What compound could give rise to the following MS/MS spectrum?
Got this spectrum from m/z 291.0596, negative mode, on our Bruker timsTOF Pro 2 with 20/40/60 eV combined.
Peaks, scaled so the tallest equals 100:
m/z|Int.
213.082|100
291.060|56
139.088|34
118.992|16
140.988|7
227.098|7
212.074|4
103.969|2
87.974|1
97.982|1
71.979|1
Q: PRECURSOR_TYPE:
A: [M-H]-
Q: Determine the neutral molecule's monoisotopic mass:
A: 292.0664
Q: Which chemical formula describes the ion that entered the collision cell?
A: C9H15N4O3S2-
Q: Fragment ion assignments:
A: 213.082 C8H13N4OS-, 212.074 C8H12N4OS-, 140.988 C3HN4OS-
Q: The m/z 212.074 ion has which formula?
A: C8H12N4OS-
Q: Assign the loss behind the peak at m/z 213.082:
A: CH2O2S
Q: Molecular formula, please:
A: C9H16N4O3S2
Q: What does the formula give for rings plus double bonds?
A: 4
Q: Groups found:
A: amide, sulfonamide
Q: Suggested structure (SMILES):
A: O=C(Nc1nnc(NS(C)(=O)=O)s1)C(C)(C)CC
